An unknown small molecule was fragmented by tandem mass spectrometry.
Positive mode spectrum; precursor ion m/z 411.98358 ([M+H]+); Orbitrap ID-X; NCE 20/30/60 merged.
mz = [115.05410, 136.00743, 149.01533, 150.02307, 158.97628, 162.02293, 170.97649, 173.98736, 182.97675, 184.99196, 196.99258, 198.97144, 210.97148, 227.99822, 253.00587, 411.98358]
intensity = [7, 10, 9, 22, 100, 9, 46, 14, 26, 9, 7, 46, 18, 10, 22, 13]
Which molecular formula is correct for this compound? C19H13Cl4NO. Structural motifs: ketone; secondary amine; benzene ring; aryl chloride. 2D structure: O=C1C(=Cc2ccc(Cl)c(Cl)c2)CNCC1=Cc1ccc(Cl)c(Cl)c1.
